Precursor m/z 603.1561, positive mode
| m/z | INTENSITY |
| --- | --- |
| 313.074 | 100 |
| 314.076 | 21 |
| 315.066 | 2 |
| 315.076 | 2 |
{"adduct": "[2M+Na]+", "formula": "C13H14N4O2S", "rdbe": "9", "instrument": "Bruker timsTOF Pro 2", "collision_energy": "40 eV", "ccs": "226.5"}
